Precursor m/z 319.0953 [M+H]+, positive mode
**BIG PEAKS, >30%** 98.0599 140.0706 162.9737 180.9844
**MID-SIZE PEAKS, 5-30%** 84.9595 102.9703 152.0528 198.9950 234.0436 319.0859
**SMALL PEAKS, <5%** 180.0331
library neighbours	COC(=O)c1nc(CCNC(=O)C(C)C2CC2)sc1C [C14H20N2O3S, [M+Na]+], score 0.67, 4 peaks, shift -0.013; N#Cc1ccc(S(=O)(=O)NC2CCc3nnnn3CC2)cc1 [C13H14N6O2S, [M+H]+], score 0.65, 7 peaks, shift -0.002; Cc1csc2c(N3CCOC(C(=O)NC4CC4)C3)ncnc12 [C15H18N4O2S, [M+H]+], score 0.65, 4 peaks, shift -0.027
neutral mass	318.0884
formula	C15H15ClN4O2
smiles	O=C(CCN1CCCC1=O)Nc1ccc2cc(Cl)cnc2n1
instrument	Orbitrap ID-X
collision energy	NCE 30%
